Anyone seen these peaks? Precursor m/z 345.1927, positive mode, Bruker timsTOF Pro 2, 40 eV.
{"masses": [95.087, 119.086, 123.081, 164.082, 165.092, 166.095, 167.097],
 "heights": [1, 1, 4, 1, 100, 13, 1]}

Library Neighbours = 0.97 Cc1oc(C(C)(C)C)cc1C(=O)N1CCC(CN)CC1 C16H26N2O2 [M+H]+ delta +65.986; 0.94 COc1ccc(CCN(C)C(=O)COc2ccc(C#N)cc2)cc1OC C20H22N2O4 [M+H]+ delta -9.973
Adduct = [M+H]+
Candidate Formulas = C18H24N4O3 (+1.7 ppm), C18H32O2S2 (+3.1 ppm), C18H24F4N2 (-6.2 ppm); 43 CHNOPSFCl formulas within 10 ppm
Formula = C18H24N4O3
Precursor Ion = C18H25N4O3+
Fragments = 165.092 C10H13O2+; 123.081 C8H11O+
Smiles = Cc1oc(C(C)(C)C)cc1C(=O)N1CCC(C(=O)Nc2cn[nH]c2)C1
